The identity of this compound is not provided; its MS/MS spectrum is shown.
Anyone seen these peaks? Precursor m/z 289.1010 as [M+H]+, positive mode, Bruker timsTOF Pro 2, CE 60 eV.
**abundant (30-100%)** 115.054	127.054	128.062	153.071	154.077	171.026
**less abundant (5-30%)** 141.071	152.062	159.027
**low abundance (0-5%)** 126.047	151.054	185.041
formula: C15H16N2O2S
name: 3-methyl-1-[2-(naphthalen-2-ylsulfanyl)propanoyl]urea
smiles: CNC(=O)NC(=O)C(C)Sc1ccc2ccccc2c1
